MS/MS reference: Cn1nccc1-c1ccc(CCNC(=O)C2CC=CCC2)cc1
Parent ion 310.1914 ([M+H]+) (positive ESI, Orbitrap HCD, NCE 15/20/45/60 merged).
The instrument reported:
310.1914 100
185.1071 44
144.0804 9
172.0992 8
158.0960 6
157.0755 6
143.0725 5
81.0694 4
117.0694 3
256.1445 2
170.0835 2
130.0646 2
